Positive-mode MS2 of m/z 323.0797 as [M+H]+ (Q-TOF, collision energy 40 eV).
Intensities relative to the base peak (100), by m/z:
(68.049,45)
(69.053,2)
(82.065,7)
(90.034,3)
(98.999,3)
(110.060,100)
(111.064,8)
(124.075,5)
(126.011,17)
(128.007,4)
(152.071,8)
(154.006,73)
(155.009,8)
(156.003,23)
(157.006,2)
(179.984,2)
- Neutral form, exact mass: 322.0720
- What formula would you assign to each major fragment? 154.006 C7H5ClNO+; 152.071 C8H10NO2+; 126.011 C6H5ClN+; 124.075 C7H10NO+; 110.060 C6H8NO+; 90.034 C6H4N+; 82.065 C5H8N+; 68.049 C4H6N+
- m/z 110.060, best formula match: C6H8NO+
- Empirical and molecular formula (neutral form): C15H15ClN2O4
- RDB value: 9
- Any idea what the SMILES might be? Cc1noc(C)c1CCC(=O)Nc1cc(Cl)ccc1C(=O)O
